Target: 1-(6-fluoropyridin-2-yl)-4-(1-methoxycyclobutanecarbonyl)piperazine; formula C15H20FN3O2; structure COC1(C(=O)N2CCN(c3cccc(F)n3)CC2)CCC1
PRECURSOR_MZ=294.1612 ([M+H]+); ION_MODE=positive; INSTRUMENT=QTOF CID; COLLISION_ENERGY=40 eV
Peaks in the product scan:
SHORT (<5%): m/z 150.059 [C8H7FN2+], 137.051 [C7H6FN2+]
MEDIUM (5-30%): m/z 123.036 [C6H4FN2+], 96.025 [C5H3FN+], 182.109 [C9H13FN3+], 166.078 [C8H9FN3+], 179.086, 151.068 [C8H8FN2+], 124.077, 192.094 [C10H11FN3+], 178.078 [C9H9FN3+], 163.067 [C9H8FN2+]
TALL (>30%): m/z 85.066 [C5H9O+], 165.083 [C9H10FN2+], 139.068 [C7H8FN2+]
CCS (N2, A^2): 163.0
